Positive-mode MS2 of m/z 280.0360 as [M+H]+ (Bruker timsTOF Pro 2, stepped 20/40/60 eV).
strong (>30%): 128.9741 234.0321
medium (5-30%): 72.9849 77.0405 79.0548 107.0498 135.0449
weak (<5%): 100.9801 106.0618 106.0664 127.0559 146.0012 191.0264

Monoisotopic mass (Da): 279.0298
Best-matching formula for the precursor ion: C13H11ClNO4+
Which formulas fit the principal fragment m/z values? 234.0321 C12H9ClNO2+; 128.9741 C5H2ClO2+; 107.0498 C7H7O+; 79.0548 C6H7+; 72.9849 C3H2Cl+
How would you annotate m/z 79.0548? C6H7+
Loss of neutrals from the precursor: CH2O2 (formic acid (or H2O + CO)) to 234.0321
Diagnostic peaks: 77.0405 = phenyl
Which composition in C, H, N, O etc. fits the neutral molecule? C13H10ClNO4
Rings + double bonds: 9
Identify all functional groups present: carboxylic acid, amide, benzene ring, furan, aryl chloride
Please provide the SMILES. O=C(NC(C(=O)O)c1ccccc1)c1ccc(Cl)o1
Library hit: (2S)-2-[(5-chlorofuran-2-yl)formamido]-2-phenylacetic acid
